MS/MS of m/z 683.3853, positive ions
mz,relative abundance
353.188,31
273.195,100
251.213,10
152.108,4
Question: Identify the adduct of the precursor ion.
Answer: [2M+Na]+
Question: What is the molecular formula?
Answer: C16H30N2O3S
Question: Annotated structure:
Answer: CCC(CC)(CNC(=O)N1CC2CCCCC2C1)S(C)(=O)=O
Question: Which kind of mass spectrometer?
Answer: Bruker timsTOF Pro 2
Question: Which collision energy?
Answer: 60 eV
Question: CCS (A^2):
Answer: 261.4
